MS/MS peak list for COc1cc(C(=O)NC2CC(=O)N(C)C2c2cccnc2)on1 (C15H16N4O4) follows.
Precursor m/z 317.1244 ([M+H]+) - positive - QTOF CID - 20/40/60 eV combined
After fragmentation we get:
# m/z  intensità  assegnazione
175.0872  100  C10H11N2O+
317.1253  81  C15H17N4O4+
118.0644  24  C8H8N+
147.0922  13  C9H11N2+
132.0693  13  C8H8N2+
117.0577  11  C8H7N+
91.0546  10
126.0189  8  C5H4NO3+
286.0827  8  C14H12N3O4+
116.0498  8  C8H6N+
131.0614  7  C8H7N2+
80.0497  7  C5H6N+
CCS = 182.4
